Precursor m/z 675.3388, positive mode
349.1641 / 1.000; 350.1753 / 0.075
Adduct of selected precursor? [2M+Na]+. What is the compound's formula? C18H22N4O2. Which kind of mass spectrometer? Bruker timsTOF Pro 2. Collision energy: 20 eV. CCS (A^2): 272.1.
